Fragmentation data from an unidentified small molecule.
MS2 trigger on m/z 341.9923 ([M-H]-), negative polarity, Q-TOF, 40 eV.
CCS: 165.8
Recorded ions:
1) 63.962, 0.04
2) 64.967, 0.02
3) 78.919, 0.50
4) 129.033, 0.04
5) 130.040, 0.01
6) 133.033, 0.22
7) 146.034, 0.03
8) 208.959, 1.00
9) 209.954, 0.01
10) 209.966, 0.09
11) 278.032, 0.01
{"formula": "C12H14BrN3O2S", "smiles": "C=CCCCS(=O)(=O)Nc1ncc2[nH]ccc2c1Br"}
